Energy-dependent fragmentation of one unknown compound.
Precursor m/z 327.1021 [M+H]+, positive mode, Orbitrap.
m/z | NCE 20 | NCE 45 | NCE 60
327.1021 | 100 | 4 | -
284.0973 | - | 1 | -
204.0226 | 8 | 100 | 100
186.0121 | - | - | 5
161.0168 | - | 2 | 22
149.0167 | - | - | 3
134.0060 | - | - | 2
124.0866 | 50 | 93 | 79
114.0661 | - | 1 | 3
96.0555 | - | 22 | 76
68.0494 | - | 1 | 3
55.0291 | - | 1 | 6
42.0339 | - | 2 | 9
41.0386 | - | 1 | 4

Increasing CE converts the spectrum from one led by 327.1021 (C15H15N6OS+) to one led by 204.0226 (C9H6N3OS+).
Which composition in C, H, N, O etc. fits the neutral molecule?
C15H14N6OS
Output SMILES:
O=c1c2sc3ncccc3c2ncn1Cc1nn(CC)nc1C
